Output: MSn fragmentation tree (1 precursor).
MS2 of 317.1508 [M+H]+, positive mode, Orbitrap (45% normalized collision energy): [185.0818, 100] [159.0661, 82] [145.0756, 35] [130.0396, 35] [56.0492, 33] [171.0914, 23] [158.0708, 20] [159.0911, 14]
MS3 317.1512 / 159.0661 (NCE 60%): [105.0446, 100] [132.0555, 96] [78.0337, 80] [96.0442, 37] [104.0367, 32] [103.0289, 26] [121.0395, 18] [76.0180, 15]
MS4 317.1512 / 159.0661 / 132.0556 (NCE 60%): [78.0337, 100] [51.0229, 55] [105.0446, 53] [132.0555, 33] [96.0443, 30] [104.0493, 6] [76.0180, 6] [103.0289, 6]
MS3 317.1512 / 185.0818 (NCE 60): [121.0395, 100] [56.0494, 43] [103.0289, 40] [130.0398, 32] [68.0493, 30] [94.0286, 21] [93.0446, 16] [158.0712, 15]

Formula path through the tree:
C18H17N6+, minus C10H10N2 gives C8H7N4+, minus CHN gives C7H6N3+
C18H17N6+, minus C8H8N2 gives C10H9N4+
FORMULA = C18H16N6
SMILES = c1ccc2nc(C)n(C3CN(c4ncnc5ncccc45)C3)c2c1
